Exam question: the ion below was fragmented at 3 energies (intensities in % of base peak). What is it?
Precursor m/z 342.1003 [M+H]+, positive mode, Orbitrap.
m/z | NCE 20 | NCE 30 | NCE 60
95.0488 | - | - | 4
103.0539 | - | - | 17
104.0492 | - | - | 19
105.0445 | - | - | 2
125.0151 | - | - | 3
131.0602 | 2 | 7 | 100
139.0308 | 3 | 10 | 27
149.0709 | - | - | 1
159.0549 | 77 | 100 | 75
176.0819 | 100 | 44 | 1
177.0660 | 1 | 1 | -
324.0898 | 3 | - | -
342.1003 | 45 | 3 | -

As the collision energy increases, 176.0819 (C9H10N3O+) gives way to 131.0602 (C8H7N2+) as the dominant ion.
fragments	176.0819 C9H10N3O+, 159.0549 C9H7N2O+, 139.0308 C8H8Cl+, 131.0602 C8H7N2+, 103.0539 C8H7+
formula	C18H16ClN3O2
smiles	N(Cc1nccnc1-c1ccco1)C(=O)CCc1cccc(Cl)c1
